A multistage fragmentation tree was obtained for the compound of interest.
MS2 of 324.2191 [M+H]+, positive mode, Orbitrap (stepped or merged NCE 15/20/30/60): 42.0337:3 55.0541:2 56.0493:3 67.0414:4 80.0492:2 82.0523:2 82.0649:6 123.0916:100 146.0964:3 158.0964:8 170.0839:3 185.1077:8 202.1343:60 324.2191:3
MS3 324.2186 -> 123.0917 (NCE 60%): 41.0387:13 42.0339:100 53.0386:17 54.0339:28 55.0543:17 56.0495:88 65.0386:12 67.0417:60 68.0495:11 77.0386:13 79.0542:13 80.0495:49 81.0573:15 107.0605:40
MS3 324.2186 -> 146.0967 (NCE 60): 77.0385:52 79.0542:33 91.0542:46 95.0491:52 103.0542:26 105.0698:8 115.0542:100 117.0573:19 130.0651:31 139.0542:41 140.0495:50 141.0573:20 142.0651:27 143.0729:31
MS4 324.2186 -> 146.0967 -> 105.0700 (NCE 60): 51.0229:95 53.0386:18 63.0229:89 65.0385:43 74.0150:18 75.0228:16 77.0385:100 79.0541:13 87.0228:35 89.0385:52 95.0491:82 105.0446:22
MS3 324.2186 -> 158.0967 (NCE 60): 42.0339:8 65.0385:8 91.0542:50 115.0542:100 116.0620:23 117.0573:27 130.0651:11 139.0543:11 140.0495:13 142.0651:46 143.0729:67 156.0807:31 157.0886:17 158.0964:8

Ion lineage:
C19H26N5+ -(C12H15N3)-> C7H11N2+
Chemical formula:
C19H25N5
In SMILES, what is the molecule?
n1(-c2cc(C)ccc2C)ncc(NC(C)c2cc(C)n(C)n2)c1C
